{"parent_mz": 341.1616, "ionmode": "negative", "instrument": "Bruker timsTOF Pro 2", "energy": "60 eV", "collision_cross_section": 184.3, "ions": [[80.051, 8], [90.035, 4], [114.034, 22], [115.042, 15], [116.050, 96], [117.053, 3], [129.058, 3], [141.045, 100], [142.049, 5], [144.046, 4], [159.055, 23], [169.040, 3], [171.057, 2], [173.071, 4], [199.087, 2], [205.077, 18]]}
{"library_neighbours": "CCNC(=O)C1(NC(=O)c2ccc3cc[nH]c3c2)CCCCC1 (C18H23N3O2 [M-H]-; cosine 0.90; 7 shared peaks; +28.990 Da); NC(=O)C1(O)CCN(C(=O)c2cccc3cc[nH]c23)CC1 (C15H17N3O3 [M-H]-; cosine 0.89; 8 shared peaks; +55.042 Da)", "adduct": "[M-H]-", "neutral_mass": "342.1692", "formula": "C18H22N4O3", "fragments": "205.077 C14H9N2-; 159.055 C9H7N2O-; 141.045 C9H5N2-; 116.050 C8H6N-; 114.034 C8H4N-", "groups": "amide; methoxy; urea; benzene ring; indole; piperidine", "smiles": "COCCN1C(=O)NC2CN(C(=O)c3cccc4cc[nH]c34)CCC21"}
